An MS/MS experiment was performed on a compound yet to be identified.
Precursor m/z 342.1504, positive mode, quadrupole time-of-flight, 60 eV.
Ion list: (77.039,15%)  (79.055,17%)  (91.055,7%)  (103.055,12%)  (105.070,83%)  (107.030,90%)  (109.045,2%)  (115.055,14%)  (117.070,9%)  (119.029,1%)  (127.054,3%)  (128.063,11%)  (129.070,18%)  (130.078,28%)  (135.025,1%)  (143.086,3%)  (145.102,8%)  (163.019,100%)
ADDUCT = [M+H]+
NEUTRAL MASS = 341.1427
DIAGNOSTIC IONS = 91.055 = benzyl/tropylium; 77.039 = phenyl
FORMULA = C20H20FNO3
SMILES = c1cc(C)ccc1CC(CO)CNC(=O)c1cc2cc(F)ccc2o1
